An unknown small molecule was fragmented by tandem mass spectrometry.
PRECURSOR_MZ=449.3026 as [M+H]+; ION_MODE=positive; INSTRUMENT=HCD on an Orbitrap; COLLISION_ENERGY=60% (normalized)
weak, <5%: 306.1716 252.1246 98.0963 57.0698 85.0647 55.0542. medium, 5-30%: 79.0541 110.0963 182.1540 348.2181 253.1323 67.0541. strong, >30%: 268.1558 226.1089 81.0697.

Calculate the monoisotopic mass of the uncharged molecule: 448.2951. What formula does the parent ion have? C26H37N6O+. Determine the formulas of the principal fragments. 268.1558 C15H18N5+, 226.1089 C12H12N5+, 81.0697 C6H9+. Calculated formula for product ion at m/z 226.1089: C12H12N5+. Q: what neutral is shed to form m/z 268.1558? C11H19NO. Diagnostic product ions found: 57.0698 = butyl cation. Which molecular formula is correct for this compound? C26H36N6O. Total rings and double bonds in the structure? 12. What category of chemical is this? Indazoles. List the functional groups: secondary amine; aniline nitrogen; benzene ring; pyrazole; pyrimidine. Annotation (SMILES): CC(C)c1c2cc(-c3ccnc(NC4CCC(NC5CCOCC5)CC4)n3)ccc2nn1C.
